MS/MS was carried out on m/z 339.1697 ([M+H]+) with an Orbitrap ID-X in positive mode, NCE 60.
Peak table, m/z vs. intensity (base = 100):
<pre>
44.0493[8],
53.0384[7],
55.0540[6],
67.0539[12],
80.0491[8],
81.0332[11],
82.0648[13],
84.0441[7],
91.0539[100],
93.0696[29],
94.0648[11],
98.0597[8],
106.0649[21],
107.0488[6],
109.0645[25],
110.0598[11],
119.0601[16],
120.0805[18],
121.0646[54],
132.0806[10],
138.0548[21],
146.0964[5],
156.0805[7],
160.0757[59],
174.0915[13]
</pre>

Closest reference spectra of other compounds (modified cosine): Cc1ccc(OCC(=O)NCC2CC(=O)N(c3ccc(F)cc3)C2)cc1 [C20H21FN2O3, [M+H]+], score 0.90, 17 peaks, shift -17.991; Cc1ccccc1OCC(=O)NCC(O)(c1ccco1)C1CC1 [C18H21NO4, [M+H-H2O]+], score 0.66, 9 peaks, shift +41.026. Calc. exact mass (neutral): 338.1630. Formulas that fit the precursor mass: C16H26F3O2P (+0.5 ppm), C20H22N2O3 (-1.8 ppm), C15H22F4N2O2 (+2.0 ppm), C15H25F3N2OS (-4.6 ppm); 23 CHNOPSFCl formulas within 5 ppm. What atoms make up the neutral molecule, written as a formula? C20H22N2O3. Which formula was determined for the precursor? C20H23N2O3+. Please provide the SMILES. Cc1ccccc1OCC(=O)NCC1CC(=O)N(c2ccccc2)C1.
